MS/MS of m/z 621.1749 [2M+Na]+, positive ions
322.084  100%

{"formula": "C12H17N3O4S", "instrument": "Bruker timsTOF Pro 2", "collision_energy": "20 eV", "ccs": "271.6"}
